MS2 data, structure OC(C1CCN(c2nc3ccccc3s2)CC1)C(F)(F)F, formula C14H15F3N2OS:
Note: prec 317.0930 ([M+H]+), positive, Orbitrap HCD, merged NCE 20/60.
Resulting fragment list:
136.0214 138 C7H6NS+
149.0292 49
150.0244 44 C7H6N2S+
151.0322 184 C7H7N2S+
162.0370 44 C9H8NS+
163.0322 249 C8H7N2S+
203.0635 46 C11H11N2S+
317.0927 999 C14H16F3N2OS+
